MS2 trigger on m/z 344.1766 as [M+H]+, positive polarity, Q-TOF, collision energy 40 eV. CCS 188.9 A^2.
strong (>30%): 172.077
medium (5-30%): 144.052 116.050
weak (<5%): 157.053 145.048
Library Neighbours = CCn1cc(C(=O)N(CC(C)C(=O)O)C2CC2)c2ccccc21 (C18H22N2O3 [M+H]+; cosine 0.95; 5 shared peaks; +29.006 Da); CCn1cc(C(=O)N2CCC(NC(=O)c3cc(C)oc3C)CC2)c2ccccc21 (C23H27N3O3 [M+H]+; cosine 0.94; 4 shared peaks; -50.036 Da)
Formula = C22H21N3O
Smiles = CCn1cc(C(=O)N(Cc2ccc(C#N)cc2)C2CC2)c2ccccc21
